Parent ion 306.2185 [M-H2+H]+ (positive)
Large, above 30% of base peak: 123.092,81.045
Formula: C17H29N3O2
Groups: alcohol, tertiary amine, piperidine, pyrazole
Smiles: CC(C)n1ccc(CN2CC3(CCOCC3)CCC2CO)n1
Instrument: Bruker timsTOF Pro 2
Collision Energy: 40 eV
Ccs: 173.5
